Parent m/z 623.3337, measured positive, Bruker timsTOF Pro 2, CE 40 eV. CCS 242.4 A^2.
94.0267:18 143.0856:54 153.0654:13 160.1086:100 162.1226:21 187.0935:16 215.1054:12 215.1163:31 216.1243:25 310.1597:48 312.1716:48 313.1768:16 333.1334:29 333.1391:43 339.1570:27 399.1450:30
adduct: [2M+H]+
formula: C18H21N3O2
fragments: 312.1716 C18H22N3O2+, 153.0654 C7H9N2O2+, 143.0856 C11H11+
smiles: C12(CC1)CN(C(=O)Nc1c(CC)noc1C)Cc1ccccc12
name: N-(3-ethyl-5-methyl-1,2-oxazol-4-yl)-2',3'-dihydro-1'H-spiro[cyclopropane-1,4'-isoquinoline]-2'-carboxamide
